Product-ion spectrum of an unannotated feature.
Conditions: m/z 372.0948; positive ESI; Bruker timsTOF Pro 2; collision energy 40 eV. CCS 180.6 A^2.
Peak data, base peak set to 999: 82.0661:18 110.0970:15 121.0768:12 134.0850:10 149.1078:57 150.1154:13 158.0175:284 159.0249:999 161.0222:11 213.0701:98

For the [M+H]+ case the neutral comes to 372.0948 - 1.0073 = 371.0875 Da.
Tolerance 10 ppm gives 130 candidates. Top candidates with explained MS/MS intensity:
C10H19Cl2N7O4 -0.1 ppm, 100%
C17H17N5OS2 +0.2 ppm, 100%
C13H14FN5O7 -0.5 ppm, 100%
C16H19ClFN3O2S +1.3 ppm, 100%
Coverage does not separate C16H19ClFN3O2S from C10H19Cl2N7O4; the formula is C16H19ClFN3O2S (+1.3 ppm, RDBE 8).
Can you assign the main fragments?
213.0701 C9H13N2O2S+, loss of C7H7ClFN
158.0175 C7H6ClFN+, loss of C9H14N2O2S
149.1078 C9H13N2+, loss of C7H7ClFNO2S
Assign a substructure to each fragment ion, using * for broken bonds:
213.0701 *S(=O)(=O)c1cn(CC2CC2)c(CC)n1
158.0175 *N(C)c1ccc(F)cc1Cl
149.1078 *c1cn(CC2CC2)c(CC)n1
Output: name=N-(2-chloro-4-fluorophenyl)-1-(cyclopropylmethyl)-2-ethyl-N-methyl-1H-imidazole-4-sulfonamide; formula=C16H19ClFN3O2S; smiles=CCc1nc(S(=O)(=O)N(C)c2ccc(F)cc2Cl)cn1CC1CC1
A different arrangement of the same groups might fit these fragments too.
